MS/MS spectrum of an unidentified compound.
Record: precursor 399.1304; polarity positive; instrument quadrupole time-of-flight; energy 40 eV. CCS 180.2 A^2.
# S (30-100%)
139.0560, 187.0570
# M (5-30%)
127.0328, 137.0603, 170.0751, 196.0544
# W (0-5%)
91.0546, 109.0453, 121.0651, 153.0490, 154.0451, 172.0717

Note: [M+H]+ assumed; M = 399.1304 - 1.0073 = 398.1231 Da.
formula_candidates=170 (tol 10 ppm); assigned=C17H20F2N4O3S; error=+1.8 ppm; rdbe=9
Given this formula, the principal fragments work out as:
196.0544 C8H10N3OS+, loss of C9H11F2NO2
187.0570 C9H9F2O2+, loss of C8H12N4OS
170.0751 C7H12N3S+, loss of C10H9F2NO3
127.0328 C5H7N2S+, loss of C12H14F2N2O3
Annotated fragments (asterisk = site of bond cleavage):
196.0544 *C(=O)N1CCN(c2nccs2)CC1
187.0570 *Cc1ccc(OC)cc1OC(F)F
170.0751 *N1CCN(c2nccs2)CC1
These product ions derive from COc1ccc(CNC(=O)N2CCN(c3nccs3)CC2)c(OC(F)F)c1, molecular formula C17H20F2N4O3S.
